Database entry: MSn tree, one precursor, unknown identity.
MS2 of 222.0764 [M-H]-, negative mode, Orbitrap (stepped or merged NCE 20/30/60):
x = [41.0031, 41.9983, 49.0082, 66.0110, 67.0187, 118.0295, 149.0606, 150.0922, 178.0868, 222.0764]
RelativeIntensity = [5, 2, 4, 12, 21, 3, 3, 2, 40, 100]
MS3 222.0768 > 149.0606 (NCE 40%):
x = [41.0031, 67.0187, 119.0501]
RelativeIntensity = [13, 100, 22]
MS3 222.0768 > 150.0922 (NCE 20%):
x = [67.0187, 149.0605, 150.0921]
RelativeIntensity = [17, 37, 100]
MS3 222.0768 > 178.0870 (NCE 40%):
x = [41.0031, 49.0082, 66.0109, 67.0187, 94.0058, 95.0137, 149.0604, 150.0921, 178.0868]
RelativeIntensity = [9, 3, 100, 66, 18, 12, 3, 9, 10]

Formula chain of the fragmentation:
C11H12NO4- -(C2H3NO2)-> C9H9O2-
C11H12NO4- -(C2O3)-> C9H12NO-
C11H12NO4- -(CO2)-> C10H12NO2-
formula: C11H13NO4
smiles: C(=O)(O)C1CCN(C(=O)c2ccco2)CC1
